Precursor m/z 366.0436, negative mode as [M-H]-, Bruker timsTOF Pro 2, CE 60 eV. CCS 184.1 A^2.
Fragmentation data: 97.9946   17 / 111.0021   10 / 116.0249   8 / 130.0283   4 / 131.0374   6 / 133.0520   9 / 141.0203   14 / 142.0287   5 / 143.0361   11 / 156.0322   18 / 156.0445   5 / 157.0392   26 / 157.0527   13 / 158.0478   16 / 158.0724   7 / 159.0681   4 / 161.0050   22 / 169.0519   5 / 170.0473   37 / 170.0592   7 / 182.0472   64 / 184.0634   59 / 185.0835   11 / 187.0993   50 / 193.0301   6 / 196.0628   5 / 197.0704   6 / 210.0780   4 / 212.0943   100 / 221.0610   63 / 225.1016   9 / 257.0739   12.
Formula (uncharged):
C14H14ClN5O3S
Elucidated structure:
O=C(O)c1csc(CNC(=O)c2nc(N3CCCC3)ncc2Cl)n1
Which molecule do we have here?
2-({[5-chloro-2-(pyrrolidin-1-yl)pyrimidin-4-yl]formamido}methyl)-1,3-thiazole-4-carboxylic acid
